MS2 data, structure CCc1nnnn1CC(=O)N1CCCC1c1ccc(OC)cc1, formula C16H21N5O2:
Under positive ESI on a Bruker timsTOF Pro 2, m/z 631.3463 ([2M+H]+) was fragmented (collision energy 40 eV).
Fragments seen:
70.064	6	C4H8N+
97.077	6
136.075	4	C8H10NO+
161.097	19	C11H13O+
162.099	16
218.120	6
218.127	3
221.072	2
316.177	100	C16H22N5O2+
Collision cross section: 259.7
